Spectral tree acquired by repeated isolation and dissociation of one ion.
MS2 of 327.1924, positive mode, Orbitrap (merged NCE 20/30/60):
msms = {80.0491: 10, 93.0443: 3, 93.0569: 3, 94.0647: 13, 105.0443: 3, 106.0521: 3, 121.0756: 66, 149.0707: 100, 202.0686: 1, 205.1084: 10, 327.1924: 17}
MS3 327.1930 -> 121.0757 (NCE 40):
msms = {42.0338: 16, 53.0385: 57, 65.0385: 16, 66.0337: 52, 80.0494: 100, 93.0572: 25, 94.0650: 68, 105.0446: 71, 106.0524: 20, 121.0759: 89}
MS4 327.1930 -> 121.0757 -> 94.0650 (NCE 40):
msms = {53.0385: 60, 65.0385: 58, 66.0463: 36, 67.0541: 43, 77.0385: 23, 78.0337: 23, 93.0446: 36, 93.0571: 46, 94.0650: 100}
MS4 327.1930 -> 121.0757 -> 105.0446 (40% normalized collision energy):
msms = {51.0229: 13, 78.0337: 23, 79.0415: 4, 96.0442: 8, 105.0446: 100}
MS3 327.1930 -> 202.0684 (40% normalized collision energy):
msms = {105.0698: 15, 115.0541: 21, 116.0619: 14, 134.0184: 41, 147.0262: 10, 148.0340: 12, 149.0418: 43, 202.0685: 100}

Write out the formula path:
C17H23N6O+ -(C10H14N4O)-> C7H9N2+ -(CHN)-> C6H8N+
C17H23N6O+ -(C10H14N4O)-> C7H9N2+ -(CH4)-> C6H5N2+
Question: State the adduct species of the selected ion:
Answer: [M+H]+
Question: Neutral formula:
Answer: C17H22N6O
Question: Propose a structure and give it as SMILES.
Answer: Cn1ncc(C(=O)N2CCCC(c3ccnc(N)n3)C2)c1C1CC1
